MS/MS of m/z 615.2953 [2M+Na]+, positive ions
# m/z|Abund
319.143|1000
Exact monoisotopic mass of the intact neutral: 296.1525
Based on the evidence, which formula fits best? C18H20N2O2
Total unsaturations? 10
Instrument: Bruker timsTOF Pro 2
Collision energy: stepped 20/40/60 eV
CCS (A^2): 256.7
